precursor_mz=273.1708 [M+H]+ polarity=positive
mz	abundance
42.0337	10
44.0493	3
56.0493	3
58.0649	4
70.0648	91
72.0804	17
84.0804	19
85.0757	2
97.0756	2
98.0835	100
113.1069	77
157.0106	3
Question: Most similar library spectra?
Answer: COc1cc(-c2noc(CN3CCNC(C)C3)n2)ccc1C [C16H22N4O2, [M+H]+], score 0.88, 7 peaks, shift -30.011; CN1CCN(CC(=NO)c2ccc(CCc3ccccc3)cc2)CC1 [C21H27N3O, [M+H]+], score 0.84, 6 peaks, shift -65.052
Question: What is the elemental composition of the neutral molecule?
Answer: C15H20N4O
Question: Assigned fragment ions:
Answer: 113.1069 C6H13N2+, 98.0835 C5H10N2+, 70.0648 C4H8N+
Question: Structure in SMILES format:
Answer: CC1CN(Cc2nc(Cc3ccccc3)no2)CCN1
Question: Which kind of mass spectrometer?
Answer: Orbitrap ID-X
Question: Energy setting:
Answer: NCE 60%
